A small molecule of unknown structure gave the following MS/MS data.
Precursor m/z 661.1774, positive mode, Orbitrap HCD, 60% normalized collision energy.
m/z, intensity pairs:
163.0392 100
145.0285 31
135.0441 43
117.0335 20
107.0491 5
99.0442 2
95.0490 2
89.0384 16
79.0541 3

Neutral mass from [M+H]+: 661.1774 - 1.0073 = 660.1701 Da.
5 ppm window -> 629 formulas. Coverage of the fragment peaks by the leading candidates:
C42H29O6P -0.1 ppm, 100%
C28H33FO17 -0.1 ppm, 100%
C35H30ClF5O5 -0.1 ppm, 100%
C31H32O16 +1.6 ppm, 100%
Coverage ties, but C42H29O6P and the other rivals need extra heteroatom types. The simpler C31H32O16 is right (+1.6 ppm; RDBE 16).
Formulas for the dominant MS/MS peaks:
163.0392 C9H7O3+, loss of C22H26O13; caffeoyl acylium
145.0285 C9H5O2+, loss of C22H28O14
135.0441 C8H7O2+, loss of C23H26O14
117.0335 C8H5O+, loss of C23H28O15
89.0384 C7H5+, loss of C24H28O16
In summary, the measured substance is Oc1cc(C=CC(=O)OC2CC(O)(C(=O)O)CC(OC(=O)C=Cc3ccc(O)c(O)c3)C2OC(=O)CC(C)(O)CC(=O)O)ccc1O, of composition C31H32O16.
Name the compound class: Organic acids and derivatives > Carboxylic acids and derivatives > Pentacarboxylic acids and derivatives
